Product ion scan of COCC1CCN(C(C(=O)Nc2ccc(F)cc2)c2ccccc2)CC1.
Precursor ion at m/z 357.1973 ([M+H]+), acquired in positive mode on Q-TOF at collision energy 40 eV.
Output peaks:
228.0828:4 218.1545:100 200.0874:46 186.1280:2 150.0356:35 130.1231:8 122.0403:7 98.0969:8 96.0812:3 91.0549:10
Ion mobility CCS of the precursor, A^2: 190.0
